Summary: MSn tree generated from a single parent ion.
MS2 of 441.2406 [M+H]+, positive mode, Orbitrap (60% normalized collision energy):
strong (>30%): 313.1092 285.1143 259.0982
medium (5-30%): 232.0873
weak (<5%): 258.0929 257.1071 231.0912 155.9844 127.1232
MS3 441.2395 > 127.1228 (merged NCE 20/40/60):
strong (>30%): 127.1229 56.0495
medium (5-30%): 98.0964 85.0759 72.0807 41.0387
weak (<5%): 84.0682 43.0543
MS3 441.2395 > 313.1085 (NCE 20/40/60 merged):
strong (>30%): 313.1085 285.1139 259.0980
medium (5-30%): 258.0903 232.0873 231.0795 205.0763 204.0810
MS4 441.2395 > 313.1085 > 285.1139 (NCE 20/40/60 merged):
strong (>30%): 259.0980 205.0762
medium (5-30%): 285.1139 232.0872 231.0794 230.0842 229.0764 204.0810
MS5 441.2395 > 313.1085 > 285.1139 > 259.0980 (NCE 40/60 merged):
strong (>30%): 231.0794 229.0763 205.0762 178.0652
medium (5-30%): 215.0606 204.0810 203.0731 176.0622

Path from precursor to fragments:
C26H29N6O+ -(C19H14N4O)-> C7H15N2+
C26H29N6O+ -(C7H16N2)-> C19H13N4O+ -(CO)-> C18H13N4+ -(C2H2)-> C16H11N4+
{"formula": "C26H28N6O", "smiles": "CC(C)N1CCN(Cc2cnc(-c3cc(-c4cccc5[nH]ccc45)cc4[nH]ncc34)o2)CC1", "name": "nemiralisib"}
